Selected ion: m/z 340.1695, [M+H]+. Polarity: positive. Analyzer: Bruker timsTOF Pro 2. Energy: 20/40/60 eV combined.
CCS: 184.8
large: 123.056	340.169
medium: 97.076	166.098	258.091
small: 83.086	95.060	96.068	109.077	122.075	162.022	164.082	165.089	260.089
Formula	C16H25N3O3S
Fragments	258.091 C10H16N3O3S+; 166.098 C8H12N3O+; 123.056 C6H7N2O+; 97.076 C5H9N2+
Smiles	Cc1cc(C(=O)N(C2CCCCC2)C2CCS(=O)(=O)C2)n(C)n1
Name	N-cyclohexyl-N-(1,1-dioxo-1lambda6-thiolan-3-yl)-1,3-dimethyl-1H-pyrazole-5-carboxamide
